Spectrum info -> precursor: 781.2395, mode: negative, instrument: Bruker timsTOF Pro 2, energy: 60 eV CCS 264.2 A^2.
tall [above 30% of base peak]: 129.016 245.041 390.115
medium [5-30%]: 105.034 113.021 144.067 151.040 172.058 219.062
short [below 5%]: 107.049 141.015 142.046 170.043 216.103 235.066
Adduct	[2M-H]-
Neutral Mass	391.1231
Formula	C20H19F2NO5
Precursor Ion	C40H37F4N2O10-
Groups	carboxylic acid; amide; benzene ring; morpholine; aryl fluoride
Smiles	O=C(O)CC1CN(C(=O)C(Oc2ccc(F)c(F)c2)c2ccccc2)CCO1
